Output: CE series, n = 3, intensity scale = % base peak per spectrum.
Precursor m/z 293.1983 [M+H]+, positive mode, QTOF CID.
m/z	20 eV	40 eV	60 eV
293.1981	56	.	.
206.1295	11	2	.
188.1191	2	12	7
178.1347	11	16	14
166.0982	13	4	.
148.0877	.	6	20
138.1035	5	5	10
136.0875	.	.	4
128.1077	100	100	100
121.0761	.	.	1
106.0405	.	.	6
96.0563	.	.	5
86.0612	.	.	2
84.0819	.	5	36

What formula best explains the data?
C15H24N4O2
SMILES:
CC(C)(C(=O)Nc1cc2n(n1)CCCC2)N1CCOCC1
What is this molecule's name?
2-methyl-2-(morpholin-4-yl)-N-{4H,5H,6H,7H-pyrazolo[1,5-a]pyridin-2-yl}propanamide
